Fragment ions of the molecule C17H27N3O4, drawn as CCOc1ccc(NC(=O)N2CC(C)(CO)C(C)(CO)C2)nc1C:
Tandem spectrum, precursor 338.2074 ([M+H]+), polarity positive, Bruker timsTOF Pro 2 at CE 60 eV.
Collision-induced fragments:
80.050|0.146 C5H6N+;82.065|0.031 C5H8N+;90.034|0.035 C6H4N+;91.055|0.030 C7H7+;94.065|0.032 C6H8N+;95.086|0.057 C7H11+;96.081|0.046 C6H10N+;108.045|0.924 C6H6NO+;124.112|0.038 C8H14N+;125.071|0.024 C6H9N2O+;151.051|1.000 C7H7N2O2+;179.082|0.171 C9H11N2O2+
Collision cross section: 188.1
